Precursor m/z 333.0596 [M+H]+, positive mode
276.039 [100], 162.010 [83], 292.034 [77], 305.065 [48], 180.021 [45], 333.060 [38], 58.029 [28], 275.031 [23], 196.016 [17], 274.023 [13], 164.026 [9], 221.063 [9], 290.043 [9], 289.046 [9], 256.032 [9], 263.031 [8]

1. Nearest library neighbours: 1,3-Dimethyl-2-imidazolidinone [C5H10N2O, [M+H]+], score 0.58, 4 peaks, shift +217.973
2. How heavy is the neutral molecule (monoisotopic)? 332.0528
3. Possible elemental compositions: C10H19ClFN2O3PS (-1.0 ppm), C12H16F4O2S2 (-1.4 ppm), C17H11ClF2N2O (-1.4 ppm), C11H9N8O3P (-3.6 ppm); 52 CHNOPSFCl formulas within 5 ppm
4. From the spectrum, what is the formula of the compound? C17H11ClF2N2O
5. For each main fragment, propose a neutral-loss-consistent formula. 305.065 C16H12ClF2N2+; 276.039 C15H9ClF2N+; 275.031 C15H8ClF2N+; 162.010 C9H5ClN+; 58.029 C2H4NO+
6. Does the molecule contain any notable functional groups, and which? amide, benzene ring, pyridine, aryl fluoride, aryl chloride
7. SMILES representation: CNC(=O)c1cc(-c2c(F)cccc2F)nc2ccc(Cl)cc12
8. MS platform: Orbitrap ID-X
9. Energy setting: 60% (normalized)
